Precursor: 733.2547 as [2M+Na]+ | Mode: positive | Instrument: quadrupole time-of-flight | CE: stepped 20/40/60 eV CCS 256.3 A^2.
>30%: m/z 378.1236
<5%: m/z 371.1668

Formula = C19H18FN3O3
Rdbe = 12
